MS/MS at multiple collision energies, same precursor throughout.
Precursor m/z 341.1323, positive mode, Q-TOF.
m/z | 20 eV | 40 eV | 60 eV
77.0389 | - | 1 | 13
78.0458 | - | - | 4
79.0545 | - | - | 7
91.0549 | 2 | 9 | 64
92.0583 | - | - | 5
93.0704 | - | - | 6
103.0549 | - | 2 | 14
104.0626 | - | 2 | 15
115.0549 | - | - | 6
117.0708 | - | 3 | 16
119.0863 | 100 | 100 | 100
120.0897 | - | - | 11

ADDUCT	[M+H]+
FORMULA	C19H20N2O2S
SMILES	COc1ccc(Cc2nnc(SCc3cc(C)ccc3C)o2)cc1
